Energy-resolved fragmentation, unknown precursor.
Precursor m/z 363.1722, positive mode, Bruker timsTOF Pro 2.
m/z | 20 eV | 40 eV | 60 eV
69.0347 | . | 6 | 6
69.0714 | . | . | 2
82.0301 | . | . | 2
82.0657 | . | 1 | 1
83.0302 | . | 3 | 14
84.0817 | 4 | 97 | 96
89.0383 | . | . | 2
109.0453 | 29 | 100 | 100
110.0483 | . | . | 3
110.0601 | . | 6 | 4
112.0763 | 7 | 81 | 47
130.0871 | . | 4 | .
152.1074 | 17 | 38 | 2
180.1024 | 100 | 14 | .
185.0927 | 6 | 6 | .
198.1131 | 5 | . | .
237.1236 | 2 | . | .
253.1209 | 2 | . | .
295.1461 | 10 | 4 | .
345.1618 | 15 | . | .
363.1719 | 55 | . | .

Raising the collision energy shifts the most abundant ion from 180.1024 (C10H14NO2+) to 109.0453 (C7H6F+).
{"adduct": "[M+H]+", "fragments": "345.1618 C19H22FN2O3+; 295.1461 C15H20FN2O3+; 180.1024 C10H14NO2+; 152.1074 C9H14NO+; 112.0763 C6H10NO+; 109.0453 C7H6F+; 84.0817 C5H10N+", "formula": "C19H23FN2O4", "smiles": "O=C(O)CN(Cc1ccc(F)cc1)C(=O)C1CCCN(C(=O)C2CC2)C1"}
